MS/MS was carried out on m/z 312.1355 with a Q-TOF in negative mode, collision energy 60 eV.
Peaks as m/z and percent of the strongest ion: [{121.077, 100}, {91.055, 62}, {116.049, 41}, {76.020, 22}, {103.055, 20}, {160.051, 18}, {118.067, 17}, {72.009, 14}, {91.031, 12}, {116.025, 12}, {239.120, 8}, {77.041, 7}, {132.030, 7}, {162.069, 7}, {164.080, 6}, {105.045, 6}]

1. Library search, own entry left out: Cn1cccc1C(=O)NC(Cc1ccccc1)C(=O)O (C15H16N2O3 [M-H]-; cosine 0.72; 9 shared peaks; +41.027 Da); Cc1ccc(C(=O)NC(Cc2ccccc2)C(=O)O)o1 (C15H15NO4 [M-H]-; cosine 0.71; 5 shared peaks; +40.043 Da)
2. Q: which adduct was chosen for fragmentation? [M-H]-
3. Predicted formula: C17H19N3O3
4. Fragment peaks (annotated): 121.077 C7H9N2-; 116.049 C8H6N-; 91.055 C7H7-
5. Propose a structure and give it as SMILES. CN(C)c1ccc(C(=O)NC(Cc2ccccc2)C(=O)O)cn1
